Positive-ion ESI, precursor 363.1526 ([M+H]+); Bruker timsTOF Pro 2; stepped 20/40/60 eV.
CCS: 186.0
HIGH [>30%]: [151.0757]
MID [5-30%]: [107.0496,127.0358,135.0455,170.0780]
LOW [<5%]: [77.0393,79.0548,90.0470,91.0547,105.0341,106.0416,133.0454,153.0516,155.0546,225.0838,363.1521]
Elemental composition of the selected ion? C19H21F2N2O3+. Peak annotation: 170.0780 C9H10F2N+, 151.0757 C9H11O2+, 127.0358 C7H5F2+, 107.0496 C7H7O+, 91.0547 C7H7+. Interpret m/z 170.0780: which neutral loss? C10H11NO3. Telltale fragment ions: 107.0496 = hydroxybenzyl; 91.0547 = benzyl/tropylium. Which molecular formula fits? C19H20F2N2O3. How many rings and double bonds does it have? 10. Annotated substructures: methoxy, urea, benzene ring, aryl fluoride. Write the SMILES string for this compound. COc1ccc(CNC(=O)NC2CC2c2c(F)cccc2F)cc1OC.
